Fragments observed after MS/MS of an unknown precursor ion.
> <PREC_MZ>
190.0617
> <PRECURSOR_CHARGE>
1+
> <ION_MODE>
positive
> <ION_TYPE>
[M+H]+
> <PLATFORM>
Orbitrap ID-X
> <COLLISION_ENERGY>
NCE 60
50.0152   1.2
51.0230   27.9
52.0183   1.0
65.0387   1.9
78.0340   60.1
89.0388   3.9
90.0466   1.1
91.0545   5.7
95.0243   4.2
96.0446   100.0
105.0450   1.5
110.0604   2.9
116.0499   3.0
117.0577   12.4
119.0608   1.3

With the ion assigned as [M+H]+, the free molecule has mass 190.0617 - 1.0073 = 189.0544.
Mass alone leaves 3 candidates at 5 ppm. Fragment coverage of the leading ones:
C4H10F3N3S -1.7 ppm, 6%
C6H8FN3O3 -2.9 ppm, 92%
C9H7N3O2 +3.2 ppm, 100%
Going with C9H7N3O2 here - most fragments fit it, +3.2 ppm off, RDBE 8.
Fragment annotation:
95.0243 C4H3N2O+, loss of C5H5NO
78.0340 C5H4N+, loss of C4H4N2O2
Likely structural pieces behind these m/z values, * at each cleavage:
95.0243 *C(=O)c1cnn(*)c1
78.0340 *c1ccccn1
Confirmed: O=C(O)c1cnn(-c2ccccn2)c1 (C9H7N3O2).
